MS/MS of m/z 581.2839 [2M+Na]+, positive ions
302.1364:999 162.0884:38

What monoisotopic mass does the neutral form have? 279.1471
Top-ranked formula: C15H21NO4
What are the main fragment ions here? 302.1364 C15H21NNaO4+; 162.0884 C8H13NNaO+
What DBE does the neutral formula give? 6
Connectivity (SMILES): C(=O)(O)CCC1CCCCN1C(=O)c1cc(C)oc1C
Instrument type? Bruker timsTOF Pro 2
Which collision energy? 40 eV
Collision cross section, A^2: 236.3
